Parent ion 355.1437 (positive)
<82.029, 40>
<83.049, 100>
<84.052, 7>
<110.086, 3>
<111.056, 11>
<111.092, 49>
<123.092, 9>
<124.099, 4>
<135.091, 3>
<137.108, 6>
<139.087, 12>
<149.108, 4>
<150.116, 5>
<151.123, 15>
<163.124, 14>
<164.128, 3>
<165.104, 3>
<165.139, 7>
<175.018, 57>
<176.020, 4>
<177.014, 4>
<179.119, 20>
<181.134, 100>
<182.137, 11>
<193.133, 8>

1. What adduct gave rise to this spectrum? [M+H]+
2. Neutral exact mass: 354.1362
3. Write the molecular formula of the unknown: C15H22N4O4S
4. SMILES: Cc1nn(C)c(C)c1C1OCCC1CNS(=O)(=O)Cc1ccon1
5. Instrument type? Bruker timsTOF Pro 2
6. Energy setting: 40 eV
7. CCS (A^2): 175.3
